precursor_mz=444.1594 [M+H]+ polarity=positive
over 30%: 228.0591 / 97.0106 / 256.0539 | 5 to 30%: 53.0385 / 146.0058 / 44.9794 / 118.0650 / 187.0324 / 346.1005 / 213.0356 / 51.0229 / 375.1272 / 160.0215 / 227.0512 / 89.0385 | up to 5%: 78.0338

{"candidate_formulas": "C18H28ClF2NO7 (-0.3 ppm), C21H31FNO2PS2 (+0.8 ppm), C23H21N7OS (-1.6 ppm), C14H26F5N3O5S (+1.8 ppm), C16H28Cl2FN5O4 (+4.3 ppm); 105 CHNOPSFCl formulas within 5 ppm", "formula": "C23H21N7OS", "fragments": "375.1272 C21H19N4OS+; 346.1005 C20H16N3OS+; 256.0539 C13H10N3OS+; 228.0591 C12H10N3S+; 118.0650 C8H8N+; 89.0385 C7H5+", "smiles": "Cc1nn(C)c2nc(-c3cccs3)cc(C(=O)NCc3ccccc3Cn3cncn3)c12", "instrument": "Orbitrap ID-X, MSn scans merged into one pseudo-MS2", "collision_energy": "merged NCE 20/30/40/60"}
